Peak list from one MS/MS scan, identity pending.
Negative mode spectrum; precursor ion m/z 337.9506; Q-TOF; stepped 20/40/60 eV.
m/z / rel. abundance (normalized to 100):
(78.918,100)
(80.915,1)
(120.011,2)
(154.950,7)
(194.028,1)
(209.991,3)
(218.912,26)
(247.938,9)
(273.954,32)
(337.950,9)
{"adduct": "[M-H]-", "formula": "C10H11BrFNO4S", "smiles": "CN(CCF)S(=O)(=O)c1ccc(C(=O)O)cc1Br"}
